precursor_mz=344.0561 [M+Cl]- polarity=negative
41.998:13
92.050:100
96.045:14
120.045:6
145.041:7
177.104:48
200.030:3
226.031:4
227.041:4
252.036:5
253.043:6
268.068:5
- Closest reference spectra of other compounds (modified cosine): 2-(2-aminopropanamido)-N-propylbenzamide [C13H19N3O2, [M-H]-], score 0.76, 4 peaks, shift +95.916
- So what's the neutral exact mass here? 309.0860
- Formula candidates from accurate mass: C15H11N5O3 (+1.6 ppm), C13H13F2N5S (+2.3 ppm), C11H15F3N3O2P (+4.2 ppm); 25 CHNOPSFCl formulas within 5 ppm
- Proposed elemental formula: C13H13F2N5S
- Formula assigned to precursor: C13H13ClF2N5S-
- Peak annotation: 268.068 C13H10N5S-, 253.043 C12H7N5S-, 252.036 C12H6N5S-
- Instrument: Orbitrap ID-X
- CE: NCE 60
